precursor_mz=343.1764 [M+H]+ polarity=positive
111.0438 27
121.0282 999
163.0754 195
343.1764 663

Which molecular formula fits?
C18H22N4O3
For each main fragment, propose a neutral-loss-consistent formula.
163.0754 C10H11O2+, 121.0282 C7H5O2+
RDBE:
10
Functional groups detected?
amide; lactam; benzene ring; pyrazole
Assigned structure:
CC(C)Oc1ccc(C(=O)Nc2nn(C)c3c2C(C)CC(=O)N3)cc1
MS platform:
Orbitrap ID-X
Energy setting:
merged NCE 20/45/60
